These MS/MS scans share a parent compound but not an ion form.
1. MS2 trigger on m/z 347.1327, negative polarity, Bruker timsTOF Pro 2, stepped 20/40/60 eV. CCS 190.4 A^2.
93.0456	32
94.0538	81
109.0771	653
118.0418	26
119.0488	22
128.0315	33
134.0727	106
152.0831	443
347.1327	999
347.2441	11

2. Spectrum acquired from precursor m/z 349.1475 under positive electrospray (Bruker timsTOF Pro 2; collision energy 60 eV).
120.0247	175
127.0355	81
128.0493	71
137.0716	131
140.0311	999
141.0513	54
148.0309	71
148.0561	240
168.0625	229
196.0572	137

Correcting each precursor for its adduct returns 348.1400 from 347.1327 as [M-H]-, 348.1402 from 349.1475 as [M+H]+.
Question: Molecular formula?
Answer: C17H18F2N4O2
Question: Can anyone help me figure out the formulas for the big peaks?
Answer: from the [M+H]+ precursor, 196.0572 C10H8F2NO+; 168.0625 C9H8F2N+; 148.0561 C9H7FN+; 140.0311 C7H4F2N+; 120.0247 C7H3FN+
Question: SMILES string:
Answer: CC(C)c1[nH]ncc1C(=O)NC1CC(=O)N(c2c(F)cccc2F)C1
